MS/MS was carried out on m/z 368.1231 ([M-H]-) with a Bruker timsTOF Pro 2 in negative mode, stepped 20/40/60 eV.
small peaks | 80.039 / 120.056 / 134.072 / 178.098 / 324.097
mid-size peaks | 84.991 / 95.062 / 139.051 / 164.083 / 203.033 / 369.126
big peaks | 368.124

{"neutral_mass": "369.1300", "precursor_ion": "C17H17F3N3O3-", "fragments": "203.033 C9H6F3O2-, 164.083 C8H10N3O-, 95.062 C5H7N2-, 84.991 CF3O-, 80.039 C4H4N2-", "formula": "C17H18F3N3O3", "rdbe": "9", "groups": "amide; benzene ring; morpholine; imidazole; trifluoromethyl", "smiles": "CCc1nc[nH]c1C(=O)N1CCOC(c2cccc(OC(F)(F)F)c2)C1"}
